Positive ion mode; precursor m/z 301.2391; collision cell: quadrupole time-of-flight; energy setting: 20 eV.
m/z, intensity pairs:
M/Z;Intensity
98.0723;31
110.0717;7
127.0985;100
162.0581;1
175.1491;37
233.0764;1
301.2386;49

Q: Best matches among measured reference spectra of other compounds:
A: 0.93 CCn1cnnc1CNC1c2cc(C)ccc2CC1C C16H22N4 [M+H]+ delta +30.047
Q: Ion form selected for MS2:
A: [M+H]+
Q: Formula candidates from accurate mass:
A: C18H28N4 (+1.4 ppm), C15H29FN4O (-2.4 ppm), C8H26F2N10 (+2.8 ppm), C17H33ClN2 (-4.7 ppm); 6 CHNOPSFCl formulas within 10 ppm
Q: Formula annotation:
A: C18H28N4
Q: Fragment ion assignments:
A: 175.1491 C13H19+; 127.0985 C5H11N4+; 98.0723 C4H8N3+
Q: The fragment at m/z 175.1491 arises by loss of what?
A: C5H10N4
Q: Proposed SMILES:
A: Cc1nnc(CNC(C)(C)c2ccc(C(C)(C)C)cc2)n1C
Q: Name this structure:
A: [2-(4-tert-butylphenyl)propan-2-yl][(4,5-dimethyl-4H-1,2,4-triazol-3-yl)methyl]amine
